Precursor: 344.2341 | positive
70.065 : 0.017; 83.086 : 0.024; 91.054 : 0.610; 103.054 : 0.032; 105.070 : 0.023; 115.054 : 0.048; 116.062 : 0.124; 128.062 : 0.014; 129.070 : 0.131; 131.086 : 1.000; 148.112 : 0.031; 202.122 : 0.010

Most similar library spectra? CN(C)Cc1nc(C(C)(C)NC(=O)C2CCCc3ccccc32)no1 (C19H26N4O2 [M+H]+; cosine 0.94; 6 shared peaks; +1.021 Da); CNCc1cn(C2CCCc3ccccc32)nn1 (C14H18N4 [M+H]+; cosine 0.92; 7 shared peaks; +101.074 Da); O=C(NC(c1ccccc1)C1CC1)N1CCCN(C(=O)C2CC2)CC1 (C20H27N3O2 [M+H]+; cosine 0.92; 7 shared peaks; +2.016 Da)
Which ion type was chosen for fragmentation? [M+H]+
Candidate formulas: C11H31FN7O2P (+2.1 ppm), C20H29N3O2 (+2.5 ppm), C19H34ClNO2 (-2.9 ppm), C25H29N (-9.3 ppm), C18H28F3N3 (+9.6 ppm); 20 CHNOPSFCl formulas within 10 ppm
Which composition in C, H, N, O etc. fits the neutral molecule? C20H29N3O2
Give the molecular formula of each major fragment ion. 131.086 C10H11+; 129.070 C10H9+; 116.062 C9H8+; 115.054 C9H7+; 91.054 C7H7+
Diagnostic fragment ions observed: 91.054 = benzyl/tropylium
In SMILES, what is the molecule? O=C(NCCC(=O)N1CCCC1c1ccccc1)NC1CCCCC1
Instrument: Bruker timsTOF Pro 2
Which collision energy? 60 eV
CCS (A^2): 192.2
